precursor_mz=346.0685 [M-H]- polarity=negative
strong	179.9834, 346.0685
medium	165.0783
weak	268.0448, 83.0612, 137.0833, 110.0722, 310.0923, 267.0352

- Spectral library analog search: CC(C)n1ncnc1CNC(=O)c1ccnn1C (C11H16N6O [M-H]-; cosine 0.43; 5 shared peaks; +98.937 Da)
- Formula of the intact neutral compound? C13H13ClF3N5O
- What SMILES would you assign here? CC(C)n1ncnc1CNC(=O)c1ncc(C(F)(F)F)cc1Cl
- Instrument: Bruker timsTOF Pro 2
- Energy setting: stepped 20/40/60 eV
- Collision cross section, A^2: 173.5
